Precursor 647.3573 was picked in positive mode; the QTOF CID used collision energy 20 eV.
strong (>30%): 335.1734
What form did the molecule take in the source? [2M+Na]+
From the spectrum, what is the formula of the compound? C19H24N2O2
Fragment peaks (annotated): 335.1734 C19H24N2NaO2+
Total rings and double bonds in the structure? 9
